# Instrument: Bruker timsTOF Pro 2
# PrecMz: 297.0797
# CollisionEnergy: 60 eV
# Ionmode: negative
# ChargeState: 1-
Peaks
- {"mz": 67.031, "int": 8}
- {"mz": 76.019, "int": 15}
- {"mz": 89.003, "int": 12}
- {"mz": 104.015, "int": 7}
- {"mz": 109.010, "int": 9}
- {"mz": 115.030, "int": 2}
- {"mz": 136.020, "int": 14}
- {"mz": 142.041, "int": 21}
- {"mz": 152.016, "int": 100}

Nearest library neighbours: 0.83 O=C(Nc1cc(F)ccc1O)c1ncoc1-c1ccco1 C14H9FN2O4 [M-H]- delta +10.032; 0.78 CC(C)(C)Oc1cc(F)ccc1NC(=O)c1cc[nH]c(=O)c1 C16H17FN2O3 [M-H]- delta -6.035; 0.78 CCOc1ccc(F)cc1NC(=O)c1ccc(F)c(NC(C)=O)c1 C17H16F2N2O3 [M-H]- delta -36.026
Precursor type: [M-H]-
Calculate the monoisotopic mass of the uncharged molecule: 298.0866
Formula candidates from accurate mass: C17H15ClN2O (-1.1 ppm), C15H11FN4O2 (+1.3 ppm), C15H19FOS2 (+2.8 ppm), C8H16F2N6S2 (+8.0 ppm), C9H16ClFN4O4 (+8.6 ppm); 43 CHNOPSFCl formulas within 10 ppm
Which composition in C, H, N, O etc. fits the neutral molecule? C15H11FN4O2
Which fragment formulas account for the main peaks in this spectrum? 152.016 C7H3FNO2-; 142.041 C8H4N3-; 76.019 C5H2N-
Proposed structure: O=C(Nc1cc(F)ccc1O)c1cc(-n2cccn2)ccn1
Exam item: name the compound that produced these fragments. N-(5-fluoro-2-hydroxyphenyl)-4-(1H-pyrazol-1-yl)pyridine-2-carboxamide
